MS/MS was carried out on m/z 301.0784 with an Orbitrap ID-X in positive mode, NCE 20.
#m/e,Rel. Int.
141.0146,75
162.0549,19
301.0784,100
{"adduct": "[M+H]+", "candidate_formulas": "C16H10F2N2O2 (+0.3 ppm), C9H10F2N8S (-2.0 ppm), C18H14ClFO (-2.0 ppm), C11H8N8O3 (-2.7 ppm), C19H12N2S (-3.3 ppm); 31 CHNOPSFCl formulas within 5 ppm", "formula": "C16H10F2N2O2", "smiles": "O=C(Nc1nc(-c2ccccc2)co1)c1ccc(F)cc1F"}
